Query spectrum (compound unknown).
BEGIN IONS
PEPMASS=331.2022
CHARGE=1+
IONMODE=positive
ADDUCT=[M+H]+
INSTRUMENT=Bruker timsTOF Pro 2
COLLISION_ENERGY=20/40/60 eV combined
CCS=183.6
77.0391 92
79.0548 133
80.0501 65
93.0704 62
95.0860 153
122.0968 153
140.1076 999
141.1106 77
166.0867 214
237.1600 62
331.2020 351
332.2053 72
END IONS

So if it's [M+H]+, the molecule itself is 331.2022 - 1.0073 = 330.1949 Da.
10 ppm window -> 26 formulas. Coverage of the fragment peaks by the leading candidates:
C12H26N8OS -0.3 ppm, 93%
C16H27FN2O4 -1.7 ppm, 93%
C19H26N2O3 +1.8 ppm, 93%
C14H27ClN6O +4.4 ppm, 93%
C13H27N6O2P +4.9 ppm, 93%
Rather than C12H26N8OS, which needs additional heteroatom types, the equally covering C19H26N2O3 is selected (+1.8 ppm, RDBE 8).
Identify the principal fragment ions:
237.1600 C13H21N2O2+, loss of C6H6O
166.0867 C9H12NO2+, loss of C10H15NO
140.1076 C8H14NO+, loss of C11H13NO2
122.0968 C8H12N+, loss of C11H15NO3
95.0860 C7H11+, loss of C12H16N2O3
93.0704 C7H9+, loss of C12H18N2O3
80.0501 C5H6N+, loss of C14H21NO3
79.0548 C6H7+, loss of C13H20N2O3
77.0391 C6H5+, loss of C13H22N2O3; phenyl
Taken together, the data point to N-(1-phenoxybutan-2-yl)-10-oxa-4-azatricyclo[5.2.1.0,2,6]decane-4-carboxamide (C19H26N2O3; c1ccc(OCC(CC)NC(=O)N2CC3C4CCC(O4)C3C2)cc1).
